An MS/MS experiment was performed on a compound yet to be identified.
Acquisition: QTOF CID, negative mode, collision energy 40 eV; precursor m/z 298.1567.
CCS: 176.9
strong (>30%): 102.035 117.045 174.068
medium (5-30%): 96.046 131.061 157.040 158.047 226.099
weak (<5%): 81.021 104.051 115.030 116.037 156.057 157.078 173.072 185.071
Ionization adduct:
[M-H]-
What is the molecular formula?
C17H21N3O2
Which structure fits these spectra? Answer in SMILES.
C=CCC1(NC(=O)CNc2ccc(C#N)cc2)CCOCC1
